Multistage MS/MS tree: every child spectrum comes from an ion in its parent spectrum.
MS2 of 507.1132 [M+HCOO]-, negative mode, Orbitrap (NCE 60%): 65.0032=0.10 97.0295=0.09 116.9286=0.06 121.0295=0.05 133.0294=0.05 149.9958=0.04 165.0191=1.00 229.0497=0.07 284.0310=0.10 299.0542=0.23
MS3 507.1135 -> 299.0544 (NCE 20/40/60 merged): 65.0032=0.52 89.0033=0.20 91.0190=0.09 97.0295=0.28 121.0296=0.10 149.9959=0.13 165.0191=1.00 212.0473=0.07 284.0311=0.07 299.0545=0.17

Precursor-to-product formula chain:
C23H23O13- -(C7H12O7)-> C16H11O6-
Q: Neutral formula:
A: C22H22O11
Q: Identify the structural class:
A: O-methylated isoflavonoids
Q: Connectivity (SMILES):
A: COc1cc(O)c2c(=O)c(-c3ccc(O)cc3OC3OC(CO)C(O)C(O)C3O)coc2c1
